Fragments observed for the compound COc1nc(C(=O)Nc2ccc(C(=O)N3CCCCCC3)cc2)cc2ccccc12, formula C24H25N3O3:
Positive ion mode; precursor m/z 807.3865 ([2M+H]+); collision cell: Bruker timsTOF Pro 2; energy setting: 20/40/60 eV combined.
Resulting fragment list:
**INTENSE** 404.199 [C24H26N3O3+]
**MODERATE** 186.056 [C11H8NO2+] / 305.093 [C18H13N2O3+]
**FAINT** 158.061 [C10H8NO+]
